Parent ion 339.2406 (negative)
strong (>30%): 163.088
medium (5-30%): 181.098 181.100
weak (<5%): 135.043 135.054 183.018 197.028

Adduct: [M-H]-
Neutral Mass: 340.2474
Candidate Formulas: C17H32N4O3 (+1.3 ppm), C12H33ClN8O (+3.8 ppm), C17H35ClF2N2 (+6.4 ppm), C17H32F4N2 (-6.7 ppm), C12H30F2N8O (-9.4 ppm); 13 CHNOPSFCl formulas within 10 ppm
Formula: C17H32N4O3
Fragments: 181.098 C9H13N2O2-; 163.088 C9H11N2O-
Smiles: CCCNC(=O)NC(=O)CNC1(C(=O)N(CC)CC)CCCCC1
Name: N,N-diethyl-1-({2-oxo-2-[(propylcarbamoyl)amino]ethyl}amino)cyclohexane-1-carboxamide
Instrument: Bruker timsTOF Pro 2
Collision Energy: 60 eV
Ccs: 190.2
